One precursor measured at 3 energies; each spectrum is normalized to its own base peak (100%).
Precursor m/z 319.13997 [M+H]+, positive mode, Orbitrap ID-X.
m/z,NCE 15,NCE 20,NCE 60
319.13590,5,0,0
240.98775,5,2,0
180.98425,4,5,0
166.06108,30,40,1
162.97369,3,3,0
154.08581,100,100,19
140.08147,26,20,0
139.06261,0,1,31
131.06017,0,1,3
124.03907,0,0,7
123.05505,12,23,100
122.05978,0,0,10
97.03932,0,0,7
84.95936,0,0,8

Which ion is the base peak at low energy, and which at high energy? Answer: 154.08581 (C8H12NO2+) and 123.05505 (C6H7N2O+), respectively.
Question: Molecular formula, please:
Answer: C15H18N4O4
Question: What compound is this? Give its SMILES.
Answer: COc1ccc(NC(=O)NCCn2ncccc2=O)c(OC)c1
